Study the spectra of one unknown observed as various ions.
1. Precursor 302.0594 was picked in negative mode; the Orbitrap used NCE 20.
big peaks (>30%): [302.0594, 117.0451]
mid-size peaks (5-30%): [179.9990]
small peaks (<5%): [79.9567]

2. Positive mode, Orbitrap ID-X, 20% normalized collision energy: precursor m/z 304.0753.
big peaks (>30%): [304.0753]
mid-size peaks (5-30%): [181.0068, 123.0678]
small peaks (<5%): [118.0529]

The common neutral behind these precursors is 303.0667 from 302.0594 as [M-H]-; 303.0680 from 304.0753 as [M+H]+.
1. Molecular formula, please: C14H13N3O3S
2. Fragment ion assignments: from the [M+H]+ precursor, 181.0068 C7H5N2O2S+; 123.0678 C7H9NO+; 118.0529 C7H6N2+
3. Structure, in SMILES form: COc1ccccc1NS(=O)(=O)c1c[nH]c2ncccc12
4. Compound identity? N-(2-methoxyphenyl)-1H-pyrrolo[2,3-b]pyridine-3-sulfonamide
